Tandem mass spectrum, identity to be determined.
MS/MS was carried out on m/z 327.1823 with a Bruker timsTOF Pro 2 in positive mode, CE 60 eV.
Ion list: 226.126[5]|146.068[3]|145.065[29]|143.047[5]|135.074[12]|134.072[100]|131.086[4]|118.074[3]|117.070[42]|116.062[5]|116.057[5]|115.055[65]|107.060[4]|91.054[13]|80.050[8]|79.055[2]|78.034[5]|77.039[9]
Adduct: [M+H]+
Formula: C18H22N4O2
Name: N-[2-(methoxymethyl)-5H,6H,7H,8H-[1,2,4]triazolo[1,5-a]pyridin-6-yl]-2,3-dihydro-1H-indene-4-carboxamide
Smiles: COCc1nc2n(n1)CC(NC(=O)c1cccc3c1CCC3)CC2
